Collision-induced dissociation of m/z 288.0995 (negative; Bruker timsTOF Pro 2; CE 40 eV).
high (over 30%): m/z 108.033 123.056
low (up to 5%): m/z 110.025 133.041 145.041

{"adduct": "[M-H]-", "candidate_formulas": "C7H21ClN5O3P (-1.0 ppm), C14H15N3O4 (+1.8 ppm), C11H19ClF3NO2 (+3.9 ppm), C13H20ClNO4 (-4.5 ppm), C14H15F4NO (-7.6 ppm); 33 CHNOPSFCl formulas within 10 ppm", "formula": "C14H15N3O4", "fragments": "123.056 C6H7N2O-; 110.025 C5H4NO2-; 108.033 C5H4N2O-", "rdbe": "9", "groups": "amide, methoxy, pyridine, furan", "smiles": "COc1ncccc1NC(=O)CCNC(=O)c1ccoc1"}
